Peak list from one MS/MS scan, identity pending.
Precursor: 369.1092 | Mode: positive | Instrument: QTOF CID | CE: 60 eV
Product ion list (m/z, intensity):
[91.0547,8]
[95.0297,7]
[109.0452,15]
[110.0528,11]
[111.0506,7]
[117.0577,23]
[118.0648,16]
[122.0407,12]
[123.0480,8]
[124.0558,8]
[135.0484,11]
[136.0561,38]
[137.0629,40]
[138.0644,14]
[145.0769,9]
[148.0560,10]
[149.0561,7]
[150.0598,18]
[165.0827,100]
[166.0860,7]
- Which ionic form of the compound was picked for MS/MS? [M+H]+
- Which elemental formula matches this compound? C17H18F2N2O3S
- Detected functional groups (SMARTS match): aniline nitrogen; sulfonamide; benzene ring; aryl fluoride
- Structural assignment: O=S1(=O)CCCN1c1ccc(F)c(NCCOc2ccccc2F)c1
